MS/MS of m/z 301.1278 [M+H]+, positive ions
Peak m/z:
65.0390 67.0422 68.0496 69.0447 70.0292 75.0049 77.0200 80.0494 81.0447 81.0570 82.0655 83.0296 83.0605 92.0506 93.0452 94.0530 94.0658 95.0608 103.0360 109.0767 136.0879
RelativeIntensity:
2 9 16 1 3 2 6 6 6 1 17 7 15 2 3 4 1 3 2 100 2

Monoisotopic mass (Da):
300.1198
Which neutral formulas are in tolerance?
C9H17N8O2P (-2.3 ppm), C13H15F3N4O (+2.4 ppm), C11H20F3N2O2P (-3.1 ppm), C12H19F3O5 (+6.9 ppm), C8H18F2N6O2S (+8.4 ppm); 38 CHNOPSFCl formulas within 10 ppm
Which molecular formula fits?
C13H15F3N4O
Precursor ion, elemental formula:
C13H16F3N4O+
Annotation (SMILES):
c1nn(C)cc1C(C)c1nc(C2(C(F)(F)F)CCC2)no1
Instrument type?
Bruker timsTOF Pro 2
Which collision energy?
60 eV
CCS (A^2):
171.1
